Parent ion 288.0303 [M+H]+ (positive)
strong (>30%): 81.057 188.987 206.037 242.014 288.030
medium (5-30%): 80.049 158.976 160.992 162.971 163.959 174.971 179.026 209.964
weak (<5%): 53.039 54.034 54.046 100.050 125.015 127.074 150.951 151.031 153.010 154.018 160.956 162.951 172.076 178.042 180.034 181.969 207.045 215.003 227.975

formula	C11H11Cl2N3O2
precursor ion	C11H12Cl2N3O2+
rdbe	7
smiles	OCc1cn(CCOc2c(Cl)cccc2Cl)nn1
instrument	Orbitrap ID-X
collision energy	NCE 20
